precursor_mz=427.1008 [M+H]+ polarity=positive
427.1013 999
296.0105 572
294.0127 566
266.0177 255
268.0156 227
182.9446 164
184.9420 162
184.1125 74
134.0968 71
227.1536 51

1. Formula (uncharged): C22H23BrN2O2
2. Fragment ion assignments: 294.0127 C13H13BrNO2+, 266.0177 C12H13BrNO+, 184.1125 C13H14N+, 182.9446 C7H4BrO+, 134.0968 C9H12N+
3. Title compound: 1-(4-bromobenzoyl)-N-(2,3-dihydro-1H-inden-5-yl)piperidine-4-carboxamide
4. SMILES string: O=C(Nc1ccc2c(c1)CCC2)C1CCN(C(=O)c2ccc(Br)cc2)CC1
5. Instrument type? Bruker timsTOF Pro 2
6. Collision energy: 20 eV
7. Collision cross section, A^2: 202.1
